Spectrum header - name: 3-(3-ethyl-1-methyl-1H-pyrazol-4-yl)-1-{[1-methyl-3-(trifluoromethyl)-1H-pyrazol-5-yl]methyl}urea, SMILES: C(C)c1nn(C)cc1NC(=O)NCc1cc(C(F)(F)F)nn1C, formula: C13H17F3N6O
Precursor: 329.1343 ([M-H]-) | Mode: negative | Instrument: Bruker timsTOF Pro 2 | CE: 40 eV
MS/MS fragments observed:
mass	64.0069	68.9961	79.0306	95.0257	109.0648	124.0880	129.0267	149.0332	150.0663
relative abundance	3	10	31	5	14	9	6	100	4
label	-	CF3-	C4H3N2-	-	-	C6H10N3-	C5H3F2N2-	C5H4F3N2-	C7H8N3O-
CCS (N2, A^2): 179.3
